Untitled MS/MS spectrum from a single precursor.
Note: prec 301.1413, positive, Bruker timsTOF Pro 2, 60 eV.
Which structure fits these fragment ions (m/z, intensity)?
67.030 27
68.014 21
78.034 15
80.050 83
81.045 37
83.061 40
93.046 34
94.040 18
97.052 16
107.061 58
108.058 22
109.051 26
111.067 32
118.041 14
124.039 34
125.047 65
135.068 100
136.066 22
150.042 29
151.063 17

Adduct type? [M+H]+. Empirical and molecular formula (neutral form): C14H16N6O2. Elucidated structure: CCNc1n[nH]c(N)c1-c1nc(-c2ccc(OC)cc2)no1.
